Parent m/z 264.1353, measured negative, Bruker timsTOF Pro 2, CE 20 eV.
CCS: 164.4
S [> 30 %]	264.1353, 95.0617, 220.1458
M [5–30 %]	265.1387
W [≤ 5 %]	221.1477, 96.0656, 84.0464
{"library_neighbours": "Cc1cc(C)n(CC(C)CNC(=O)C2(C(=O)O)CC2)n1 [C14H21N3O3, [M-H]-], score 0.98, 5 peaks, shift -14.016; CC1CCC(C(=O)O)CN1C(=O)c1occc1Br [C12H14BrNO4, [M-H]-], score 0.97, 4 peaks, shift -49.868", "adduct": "[M-H]-", "formula": "C13H19N3O3", "smiles": "Cc1cc(C)n(CCCNC(=O)C2CC2C(=O)O)n1"}
